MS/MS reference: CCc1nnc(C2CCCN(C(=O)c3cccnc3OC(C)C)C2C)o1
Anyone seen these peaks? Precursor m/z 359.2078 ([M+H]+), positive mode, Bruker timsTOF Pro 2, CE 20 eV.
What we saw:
Large (over 30%): 317.162 [C16H21N4O3+]; 196.145 [C10H18N3O+]. Medium (5 to 30%): 164.071 [C9H10NO2+]; 122.024 [C6H4NO2+]; 359.208 [C19H27N4O3+]; 179.118 [C10H15N2O+]. Small (up to 5%): 153.103 [C8H13N2O+].
